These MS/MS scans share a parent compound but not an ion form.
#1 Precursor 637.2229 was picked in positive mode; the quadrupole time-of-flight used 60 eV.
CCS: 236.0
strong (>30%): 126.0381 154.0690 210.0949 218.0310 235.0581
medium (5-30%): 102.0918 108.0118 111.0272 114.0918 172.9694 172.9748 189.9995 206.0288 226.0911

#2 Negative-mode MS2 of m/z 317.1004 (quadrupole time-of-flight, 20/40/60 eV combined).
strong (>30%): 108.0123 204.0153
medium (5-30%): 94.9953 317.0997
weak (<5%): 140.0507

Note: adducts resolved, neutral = 318.1078 from 637.2229 as [2M+H]+, 318.1077 from 317.1004 as [M-H]-.
Determine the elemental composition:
C13H22N2O3S2
What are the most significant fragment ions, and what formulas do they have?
from the [2M+H]+ precursor, 218.0310 C8H12NO2S2+, 210.0949 C11H16NOS+, 126.0381 C6H8NS+, 114.0918 C6H12NO+, 102.0918 C5H12NO+
Propose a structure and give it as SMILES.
CN(C)S(=O)(=O)c1ccc(CCNC(=O)C(C)(C)C)s1
